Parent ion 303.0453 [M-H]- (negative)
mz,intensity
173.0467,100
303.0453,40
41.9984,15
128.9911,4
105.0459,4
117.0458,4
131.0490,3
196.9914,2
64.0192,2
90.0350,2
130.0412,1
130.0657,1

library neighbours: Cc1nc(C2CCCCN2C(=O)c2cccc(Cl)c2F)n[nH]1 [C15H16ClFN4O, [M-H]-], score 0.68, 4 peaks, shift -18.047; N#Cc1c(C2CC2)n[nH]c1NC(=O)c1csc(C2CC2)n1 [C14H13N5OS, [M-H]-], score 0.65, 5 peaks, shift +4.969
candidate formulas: C14H10ClFN4O (-0.5 ppm), C9H7F3N6O3 (-2.0 ppm), C12H17O5PS (-2.8 ppm); 37 CHNOPSFCl formulas within 5 ppm
formula: C14H10ClFN4O
precursor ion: C14H9ClFN4O-
diagnostic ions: 41.9984 = cyanate
smiles: Cc1ccn2c(NC(=O)c3cc(F)ccc3Cl)nnc2c1
instrument: Orbitrap ID-X, MSn scans merged into one pseudo-MS2
collision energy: NCE 20/30/40/60 merged
